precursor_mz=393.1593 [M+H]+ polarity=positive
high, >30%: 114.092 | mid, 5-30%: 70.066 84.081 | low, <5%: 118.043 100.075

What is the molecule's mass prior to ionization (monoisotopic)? 392.1518
Which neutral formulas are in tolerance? C18H24N4O4S (+0.5 ppm), C15H28ClF3N2O2S (+2.1 ppm), C15H23ClF2N6O2 (-4.8 ppm); 128 CHNOPSFCl formulas within 10 ppm
What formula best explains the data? C18H24N4O4S
Label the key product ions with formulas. 114.092 C6H12NO+, 84.081 C5H10N+, 70.066 C4H8N+
Any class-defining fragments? 100.075 = methylene-morpholinium
Deduced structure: CS(=O)(=O)Cc1ccc(C(=O)Nc2cnn(CCN3CCOCC3)c2)cc1
Compound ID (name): 4-(methanesulfonylmethyl)-N-{1-[2-(morpholin-4-yl)ethyl]-1H-pyrazol-4-yl}benzamide
Which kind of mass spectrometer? Bruker timsTOF Pro 2
Energy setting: 60 eV
Collision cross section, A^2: 189.4
